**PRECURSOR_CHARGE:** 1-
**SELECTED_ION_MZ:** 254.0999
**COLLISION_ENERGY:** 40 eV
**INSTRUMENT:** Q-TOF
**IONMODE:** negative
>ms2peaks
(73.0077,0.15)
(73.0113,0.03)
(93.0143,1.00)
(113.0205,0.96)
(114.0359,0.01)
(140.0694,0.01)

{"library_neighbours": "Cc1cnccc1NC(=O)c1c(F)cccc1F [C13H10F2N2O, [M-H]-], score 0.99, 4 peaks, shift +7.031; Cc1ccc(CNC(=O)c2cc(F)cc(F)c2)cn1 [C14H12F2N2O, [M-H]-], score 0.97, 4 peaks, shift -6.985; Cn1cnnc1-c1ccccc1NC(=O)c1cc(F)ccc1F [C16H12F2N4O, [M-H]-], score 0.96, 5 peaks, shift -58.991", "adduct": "[M-H]-", "neutral_mass": "255.1071", "formula": "C13H15F2NO2", "smiles": "O=C(NC1CCC(O)CC1)c1cc(F)cc(F)c1", "name": "3,5-difluoro-N-(4-hydroxycyclohexyl)benzamide"}
